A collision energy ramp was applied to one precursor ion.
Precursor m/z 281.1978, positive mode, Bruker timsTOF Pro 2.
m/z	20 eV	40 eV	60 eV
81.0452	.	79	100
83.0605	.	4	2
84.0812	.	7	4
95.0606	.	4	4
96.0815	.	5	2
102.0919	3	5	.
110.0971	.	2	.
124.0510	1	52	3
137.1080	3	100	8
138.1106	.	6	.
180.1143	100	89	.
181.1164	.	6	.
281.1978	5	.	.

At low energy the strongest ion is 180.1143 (C9H14N3O+), but at high energy 81.0452 (C4H5N2+) outgrows it.
Question: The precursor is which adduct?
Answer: [M+H]+
Question: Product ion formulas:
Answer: 180.1143 C9H14N3O+; 137.1080 C8H13N2+; 124.0510 C5H6N3O+; 81.0452 C4H5N2+
Question: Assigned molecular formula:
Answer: C14H24N4O2
Question: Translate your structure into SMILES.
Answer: CC(C)Cn1ccnc1CNC(=O)N1CCCC(O)C1
Question: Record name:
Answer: 3-hydroxy-N-{[1-(2-methylpropyl)-1H-imidazol-2-yl]methyl}piperidine-1-carboxamide
